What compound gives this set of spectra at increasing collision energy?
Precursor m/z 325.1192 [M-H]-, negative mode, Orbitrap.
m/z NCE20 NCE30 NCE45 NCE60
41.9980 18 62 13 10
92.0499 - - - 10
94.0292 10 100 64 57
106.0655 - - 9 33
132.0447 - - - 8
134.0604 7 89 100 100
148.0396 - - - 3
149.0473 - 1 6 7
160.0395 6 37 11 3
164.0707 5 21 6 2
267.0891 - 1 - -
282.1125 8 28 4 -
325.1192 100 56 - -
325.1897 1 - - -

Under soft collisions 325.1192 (C18H17N2O4-) leads; under hard collisions 134.0604 (C8H8NO-) leads.
Note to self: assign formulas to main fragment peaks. 164.0707 C9H10NO2-; 160.0395 C9H6NO2-; 134.0604 C8H8NO-; 106.0655 C7H8N-; 94.0292 C5H4NO-; 92.0499 C6H6N-; 41.9980 CNO-
What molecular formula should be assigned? C18H18N2O4
Please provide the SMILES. COc1cc(=O)n2c(c1C(=O)Nc1ccc(C(C)=O)cc1)CCC2
